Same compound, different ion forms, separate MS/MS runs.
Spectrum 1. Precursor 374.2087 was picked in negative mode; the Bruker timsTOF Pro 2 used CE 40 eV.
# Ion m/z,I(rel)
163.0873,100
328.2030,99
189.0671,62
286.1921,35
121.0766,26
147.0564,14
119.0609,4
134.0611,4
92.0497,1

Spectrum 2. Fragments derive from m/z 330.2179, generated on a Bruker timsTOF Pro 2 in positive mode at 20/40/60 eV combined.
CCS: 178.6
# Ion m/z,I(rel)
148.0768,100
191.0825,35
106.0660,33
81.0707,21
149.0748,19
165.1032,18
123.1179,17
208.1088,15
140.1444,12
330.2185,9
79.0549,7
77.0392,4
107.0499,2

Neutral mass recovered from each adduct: 329.2105 from 374.2087 as [M+HCOO]-, 329.2106 from 330.2179 as [M+H]+.
{"formula": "C19H27N3O2", "fragments": "from the [M+H]+ precursor, 191.0825 C10H11N2O2+, 165.1032 C9H13N2O+, 148.0768 C9H10NO+, 106.0660 C7H8N+, 81.0707 C6H9+", "smiles": "C12CCC(C1)C(C(C)NC(=O)NCc1cccc(NC(C)=O)c1)C2"}
